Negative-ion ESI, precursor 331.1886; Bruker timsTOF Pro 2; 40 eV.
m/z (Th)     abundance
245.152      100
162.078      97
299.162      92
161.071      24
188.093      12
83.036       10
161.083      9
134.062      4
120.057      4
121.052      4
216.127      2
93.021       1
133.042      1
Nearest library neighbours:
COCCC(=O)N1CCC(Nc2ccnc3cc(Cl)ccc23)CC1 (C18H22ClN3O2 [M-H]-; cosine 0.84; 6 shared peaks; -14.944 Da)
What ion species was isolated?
[M-H]-
Neutral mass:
332.1961
Possible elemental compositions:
C16H24N6O2 (-0.6 ppm), C21H26F2O (+2.1 ppm), C24H25F (+5.6 ppm), C14H29N4O3P (-5.6 ppm); 24 CHNOPSFCl formulas within 10 ppm
Deduce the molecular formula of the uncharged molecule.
C16H24N6O2
Exercise: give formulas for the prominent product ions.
299.162 C15H19N6O-; 245.152 C12H17N6-; 188.093 C9H10N5-; 162.078 C7H8N5-; 161.083 C8H9N4-; 134.062 C8H8NO-; 121.052 C5H5N4-
Annotated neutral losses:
CH4O (methanol) to 299.162
Any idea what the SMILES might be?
CCc1cc(NC2CCN(C(=O)CCOC)CC2)n2ncnc2n1
